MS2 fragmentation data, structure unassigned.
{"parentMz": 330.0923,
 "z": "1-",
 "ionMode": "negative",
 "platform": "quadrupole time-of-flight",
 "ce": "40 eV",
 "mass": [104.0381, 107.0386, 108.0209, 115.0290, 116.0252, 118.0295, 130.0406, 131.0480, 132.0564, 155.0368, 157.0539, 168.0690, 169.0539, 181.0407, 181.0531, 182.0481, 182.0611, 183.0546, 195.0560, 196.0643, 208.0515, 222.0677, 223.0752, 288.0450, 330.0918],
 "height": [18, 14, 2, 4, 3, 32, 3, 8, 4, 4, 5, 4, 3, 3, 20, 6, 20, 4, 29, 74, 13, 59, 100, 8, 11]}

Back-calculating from [M-H]-, 330.0923 + 1.0073 yields a neutral mass of 331.0996 Da.
10 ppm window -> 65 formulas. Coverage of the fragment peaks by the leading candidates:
C14H11F2N7O +0.8 ppm, 100%
C16H15ClFN5 -1.3 ppm, 100%
C16H17N3O3S +1.6 ppm, 100%
C10H18N7O2PS +4.7 ppm, 100%
Candidates C16H17N3O3S and C14H11F2N7O share identical fragment coverage; final call C16H17N3O3S (+1.6 ppm, RDBE 10).
Major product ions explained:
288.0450 C13H10N3O3S-, loss of propene (C3H6)
132.0564 C7H6N3-, loss of C9H10O3S
116.0252 C6H2N3-, loss of C10H14O3S
115.0290 C7H3N2-, loss of C9H13NO3S
104.0381 C6H4N2-, loss of C10H12NO3S
Matched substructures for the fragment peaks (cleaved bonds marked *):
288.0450 *Oc1ccc(S(=O)(=O)Nc2cc(C#N)cc(C)n2)cc1
132.0564 *Nc1cc(C#N)cc(C)n1
116.0252 *Nc1cc(C#N)cc(*)n1
115.0290 *c1cc(C#N)cc(C)n1
Best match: n1c(C)cc(C#N)cc1NS(=O)(=O)c1ccc(OC(C)C)cc1 [C16H17N3O3S]
